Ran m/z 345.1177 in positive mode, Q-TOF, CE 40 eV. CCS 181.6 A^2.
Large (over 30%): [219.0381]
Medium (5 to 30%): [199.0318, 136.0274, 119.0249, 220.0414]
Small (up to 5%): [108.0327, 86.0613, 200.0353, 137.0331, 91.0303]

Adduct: [M+H]+. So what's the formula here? C14H15F3N4O3. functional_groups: urea; pyridine; trifluoromethyl. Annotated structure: Cc1noc(C)c1N(C)C(=O)Nc1ccc(OCC(F)(F)F)nc1. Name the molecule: 3-(3,5-dimethyl-1,2-oxazol-4-yl)-3-methyl-1-[6-(2,2,2-trifluoroethoxy)pyridin-3-yl]urea.
